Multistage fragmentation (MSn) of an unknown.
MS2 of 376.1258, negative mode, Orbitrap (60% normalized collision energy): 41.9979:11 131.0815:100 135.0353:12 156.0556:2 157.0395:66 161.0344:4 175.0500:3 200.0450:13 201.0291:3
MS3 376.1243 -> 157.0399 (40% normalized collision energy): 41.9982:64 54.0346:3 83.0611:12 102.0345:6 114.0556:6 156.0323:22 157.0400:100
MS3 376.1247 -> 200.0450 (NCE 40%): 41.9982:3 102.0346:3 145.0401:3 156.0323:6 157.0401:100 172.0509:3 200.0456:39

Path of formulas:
C16H18N5O6- -(C7H13N3O5)-> C9H5N2O-
C16H18N5O6- -(C6H12N2O4)-> C10H6N3O2-
What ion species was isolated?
[M-H]-
What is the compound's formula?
C16H19N5O6
Which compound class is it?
Organic acids and derivatives > Carboxylic acids and derivatives
Q: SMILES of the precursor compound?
NC(=O)NCCCC(NC(=O)Cn1c(=O)[nH]c2ccccc2c1=O)C(=O)O
